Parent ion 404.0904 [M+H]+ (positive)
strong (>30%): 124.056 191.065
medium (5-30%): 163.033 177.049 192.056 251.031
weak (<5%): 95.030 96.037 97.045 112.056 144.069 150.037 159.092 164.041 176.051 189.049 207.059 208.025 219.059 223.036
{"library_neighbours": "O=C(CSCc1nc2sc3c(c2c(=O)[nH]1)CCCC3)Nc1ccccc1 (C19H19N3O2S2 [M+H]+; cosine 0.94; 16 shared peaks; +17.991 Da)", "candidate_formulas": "C12H18N7O5PS (+0.9 ppm), C19H18FN3O2S2 (+1.7 ppm), C14H10F5N7O2 (+3.7 ppm), C19H13ClF3N5 (+4.9 ppm), C14H18F5N3OS2 (+4.9 ppm); 197 CHNOPSFCl formulas within 10 ppm", "formula": "C19H18FN3O2S2", "groups": "amide, thioether, benzene ring, thiophene, pyrimidine, aryl fluoride", "smiles": "O=C(CSCc1nc2sc3c(c2c(=O)[nH]1)CCCC3)Nc1ccc(F)cc1", "instrument": "Bruker timsTOF Pro 2", "collision_energy": "60 eV", "ccs": "197.8"}
